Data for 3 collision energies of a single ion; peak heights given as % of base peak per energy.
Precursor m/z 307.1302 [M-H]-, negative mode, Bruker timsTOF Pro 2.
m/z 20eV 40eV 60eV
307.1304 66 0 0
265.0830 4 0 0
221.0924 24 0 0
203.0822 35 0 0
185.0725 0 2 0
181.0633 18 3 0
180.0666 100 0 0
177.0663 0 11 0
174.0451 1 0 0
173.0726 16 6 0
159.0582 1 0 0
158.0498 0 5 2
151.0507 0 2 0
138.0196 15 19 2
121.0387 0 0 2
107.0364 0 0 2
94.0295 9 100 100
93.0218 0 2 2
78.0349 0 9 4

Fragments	221.0924 C11H13N2O3-, 203.0822 C11H11N2O2-, 181.0633 C8H9N2O3-, 177.0663 C9H9N2O2-, 173.0726 C10H9N2O-, 138.0196 C6H4NO3-, 94.0295 C5H4NO-
Formula	C15H20N2O5
Smiles	CC(C)Oc1cccnc1C(=O)N1CCOC(CC(=O)O)C1
